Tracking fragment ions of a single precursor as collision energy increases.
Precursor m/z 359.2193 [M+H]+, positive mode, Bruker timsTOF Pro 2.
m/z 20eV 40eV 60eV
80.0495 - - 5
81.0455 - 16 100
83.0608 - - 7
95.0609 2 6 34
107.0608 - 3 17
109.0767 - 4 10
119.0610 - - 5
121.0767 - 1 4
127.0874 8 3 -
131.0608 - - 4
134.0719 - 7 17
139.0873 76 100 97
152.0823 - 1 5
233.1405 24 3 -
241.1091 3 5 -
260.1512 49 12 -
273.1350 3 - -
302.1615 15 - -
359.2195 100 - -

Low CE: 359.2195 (C18H27N6O2+) most intense. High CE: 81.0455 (C4H5N2+) most intense.
Question: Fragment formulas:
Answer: 302.1615 C15H20N5O2+; 260.1512 C13H18N5O+; 233.1405 C12H17N4O+; 139.0873 C7H11N2O+; 134.0719 C7H8N3+; 107.0608 C6H7N2+; 95.0609 C5H7N2+; 81.0455 C4H5N2+
Question: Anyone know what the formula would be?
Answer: C18H26N6O2
Question: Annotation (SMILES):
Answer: COCCn1cc(CNC2CC(=O)N(C3CC3)C2c2ccnn2C)cn1
